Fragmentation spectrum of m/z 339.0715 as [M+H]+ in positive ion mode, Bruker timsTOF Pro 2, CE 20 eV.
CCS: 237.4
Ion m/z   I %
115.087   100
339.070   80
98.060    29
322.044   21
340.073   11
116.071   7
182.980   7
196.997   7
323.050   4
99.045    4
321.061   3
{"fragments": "322.044 C15H17BrNO2+, 196.997 C9H10Br+, 182.980 C8H8Br+, 115.087 C5H11N2O+, 98.060 C5H8NO+", "neutral_losses": "H3N (ammonia) to 322.044", "formula": "C15H19BrN2O2", "rdbe": "7", "smiles": "Cc1cc(CCC(=O)NC2CCC(=O)NC2)ccc1Br"}
